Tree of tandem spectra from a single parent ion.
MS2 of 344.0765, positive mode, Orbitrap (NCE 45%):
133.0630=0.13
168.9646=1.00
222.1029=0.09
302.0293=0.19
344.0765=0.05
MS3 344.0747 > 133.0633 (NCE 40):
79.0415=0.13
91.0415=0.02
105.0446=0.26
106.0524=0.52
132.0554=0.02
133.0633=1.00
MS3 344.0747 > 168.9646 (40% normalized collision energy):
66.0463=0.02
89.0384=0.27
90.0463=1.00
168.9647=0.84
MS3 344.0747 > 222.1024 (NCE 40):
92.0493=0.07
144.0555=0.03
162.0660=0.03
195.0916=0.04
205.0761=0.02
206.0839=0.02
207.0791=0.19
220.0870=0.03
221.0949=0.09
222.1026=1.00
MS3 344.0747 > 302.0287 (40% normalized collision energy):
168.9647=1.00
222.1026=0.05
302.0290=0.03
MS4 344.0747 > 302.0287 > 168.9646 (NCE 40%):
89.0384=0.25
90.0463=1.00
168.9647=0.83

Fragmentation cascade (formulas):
C17H19BrN3+ -(C10H12Br)-> C7H7N3+
C17H19BrN3+ -(C10H13N3)-> C7H6Br+
C17H19BrN3+ -(C3H7Br)-> C14H12N3+
C17H19BrN3+ -(C3H6)-> C14H13BrN3+ -(C7H7N3)-> C7H6Br+
Question: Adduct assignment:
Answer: [M+H]+
Question: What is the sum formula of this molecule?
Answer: C17H18BrN3
Question: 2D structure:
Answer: CC(C)n1c(NCc2ccc(Br)cc2)nc2ccccc21
Question: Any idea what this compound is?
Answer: N-[(4-BROMOPHENYL)METHYL]-1-(PROPAN-2-YL)-1H-1,3-BENZODIAZOL-2-AMINE
